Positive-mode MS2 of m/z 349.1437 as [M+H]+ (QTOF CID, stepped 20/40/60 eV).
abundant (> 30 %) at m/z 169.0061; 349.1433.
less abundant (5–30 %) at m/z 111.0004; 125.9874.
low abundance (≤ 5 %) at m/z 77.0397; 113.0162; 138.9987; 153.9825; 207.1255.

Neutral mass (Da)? 348.1353
Q: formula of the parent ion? C17H22ClN4O2+
Q: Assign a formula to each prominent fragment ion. 169.0061 C8H6ClO2+; 111.0004 C6H4Cl+
Formula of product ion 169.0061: C8H6ClO2+
The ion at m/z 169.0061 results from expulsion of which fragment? C9H16N4
Formula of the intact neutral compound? C17H21ClN4O2
Rings/DBs: 9
Substructures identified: amide; methoxy; benzene ring; piperidine; aryl chloride
Give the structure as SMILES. CCn1cnnc1C1CCN(C(=O)c2ccc(Cl)cc2OC)CC1
